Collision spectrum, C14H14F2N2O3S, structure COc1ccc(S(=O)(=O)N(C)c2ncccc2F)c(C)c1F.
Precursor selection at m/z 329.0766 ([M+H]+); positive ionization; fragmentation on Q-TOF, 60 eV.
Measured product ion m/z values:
m/z       Int.      Ion
76.019    0.110
77.039    0.152     C6H5+
83.030    0.265
91.055    0.121
96.025    0.407
96.037    0.558     C6H5F+
97.033    0.640
98.041    1.000
109.046   0.455
124.032   0.272
125.052   0.370
139.056   0.201     C8H8FO+
CCS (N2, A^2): 165.6
